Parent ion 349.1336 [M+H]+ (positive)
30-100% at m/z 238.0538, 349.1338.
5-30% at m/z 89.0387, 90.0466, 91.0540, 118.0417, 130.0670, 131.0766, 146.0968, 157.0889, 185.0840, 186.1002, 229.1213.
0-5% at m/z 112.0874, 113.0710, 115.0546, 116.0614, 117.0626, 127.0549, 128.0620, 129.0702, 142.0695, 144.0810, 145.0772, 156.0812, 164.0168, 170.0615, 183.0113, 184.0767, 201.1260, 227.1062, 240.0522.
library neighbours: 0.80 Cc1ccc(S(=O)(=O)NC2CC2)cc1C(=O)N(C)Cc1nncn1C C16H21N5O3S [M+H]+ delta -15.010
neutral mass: 348.1256
formula: C16H20N4O3S
name: 5-(cyclopropylsulfamoyl)-N-(1,3-dimethyl-1H-pyrazol-5-yl)-2-methylbenzamide
smiles: Cc1cc(NC(=O)c2cc(S(=O)(=O)NC3CC3)ccc2C)n(C)n1
instrument: Bruker timsTOF Pro 2
collision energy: stepped 20/40/60 eV
ccs: 186.3
